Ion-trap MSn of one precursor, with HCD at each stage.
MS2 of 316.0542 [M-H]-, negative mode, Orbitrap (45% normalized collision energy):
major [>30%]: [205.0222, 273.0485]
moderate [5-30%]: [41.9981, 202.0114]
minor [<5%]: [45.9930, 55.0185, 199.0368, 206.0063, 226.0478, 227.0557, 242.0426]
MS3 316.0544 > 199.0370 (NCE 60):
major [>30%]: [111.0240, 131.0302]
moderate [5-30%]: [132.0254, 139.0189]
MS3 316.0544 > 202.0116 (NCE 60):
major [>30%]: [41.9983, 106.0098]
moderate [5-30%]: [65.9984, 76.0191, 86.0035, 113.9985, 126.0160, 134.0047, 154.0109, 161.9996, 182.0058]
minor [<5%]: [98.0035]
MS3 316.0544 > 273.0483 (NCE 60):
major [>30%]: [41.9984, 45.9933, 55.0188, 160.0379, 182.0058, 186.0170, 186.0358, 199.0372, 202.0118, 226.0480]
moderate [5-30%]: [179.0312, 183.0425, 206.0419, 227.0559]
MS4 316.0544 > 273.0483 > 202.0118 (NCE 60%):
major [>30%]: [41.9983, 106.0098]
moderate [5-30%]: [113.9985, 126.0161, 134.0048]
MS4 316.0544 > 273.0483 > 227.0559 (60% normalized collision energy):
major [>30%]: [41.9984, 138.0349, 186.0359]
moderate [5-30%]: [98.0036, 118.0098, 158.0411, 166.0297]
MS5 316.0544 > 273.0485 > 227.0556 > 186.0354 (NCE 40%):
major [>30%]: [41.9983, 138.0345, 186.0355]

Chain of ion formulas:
C12H9F3N3O4- -(CHNO)-> C11H8F3N2O3- -(C3H5NO)-> C8H3F3NO2-
C12H9F3N3O4- -(CHNO)-> C11H8F3N2O3- -(NO2)-> C11H8F3NO- -(F2H3)-> C11H5FNO-
- What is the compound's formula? C12H10F3N3O4
- Propose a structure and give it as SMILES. CC1(C)NC(=O)N(c2ccc([N+](=O)[O-])c(C(F)(F)F)c2)C1=O
- Structure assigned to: nilutamide
